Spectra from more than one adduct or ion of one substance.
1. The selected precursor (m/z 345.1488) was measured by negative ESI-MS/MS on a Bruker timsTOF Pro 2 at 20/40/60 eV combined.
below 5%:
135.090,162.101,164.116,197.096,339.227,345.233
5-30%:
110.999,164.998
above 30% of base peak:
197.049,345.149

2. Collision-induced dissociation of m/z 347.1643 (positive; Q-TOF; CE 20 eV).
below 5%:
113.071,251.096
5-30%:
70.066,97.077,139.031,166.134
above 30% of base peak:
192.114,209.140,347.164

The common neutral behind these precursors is 346.1561 from 345.1488 as [M-H]-, 346.1570 from 347.1643 as [M+H]+.
Deduce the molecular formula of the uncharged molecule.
C18H23ClN4O
Label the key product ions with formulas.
from the [M+H]+ precursor, 209.140 C10H17N4O+, 192.114 C10H14N3O+, 166.134 C9H16N3+, 139.031 C8H8Cl+, 97.077 C5H9N2+
Top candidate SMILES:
c1cc(CC2CCCN2C(=O)NC(C)c2ccc(Cl)cc2)n(C)n1
